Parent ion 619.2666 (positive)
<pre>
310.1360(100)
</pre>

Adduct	[2M+H]+
Formula	C15H17F2N3O2
Fragments	310.1360 C15H18F2N3O2+
Rdbe	8
Instrument	Bruker timsTOF Pro 2
Collision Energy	20 eV
Ccs	231.5
